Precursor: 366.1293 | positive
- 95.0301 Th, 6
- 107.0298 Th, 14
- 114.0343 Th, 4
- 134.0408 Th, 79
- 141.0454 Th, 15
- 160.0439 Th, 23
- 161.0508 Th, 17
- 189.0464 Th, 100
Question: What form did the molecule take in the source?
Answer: [M+H]+
Question: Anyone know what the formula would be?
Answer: C17H20FN3O3S
Question: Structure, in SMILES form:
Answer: CS(=O)(=O)CC1CCCN(C(=O)c2ccn(-c3ccc(F)cc3)n2)C1
Question: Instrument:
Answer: Bruker timsTOF Pro 2
Question: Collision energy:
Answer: 60 eV
Question: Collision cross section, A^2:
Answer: 256.8
